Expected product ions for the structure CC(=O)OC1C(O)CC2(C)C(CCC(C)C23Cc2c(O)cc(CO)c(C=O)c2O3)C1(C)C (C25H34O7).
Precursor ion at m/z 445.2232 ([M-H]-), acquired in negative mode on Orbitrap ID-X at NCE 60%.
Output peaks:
dominant (over 30%) | 151.0401, 179.0349, 357.2049, 385.2001
intermediate (5 to 30%) | 59.0137, 97.0295, 123.0452, 150.0323, 152.0479, 180.0427, 327.1951, 367.1894
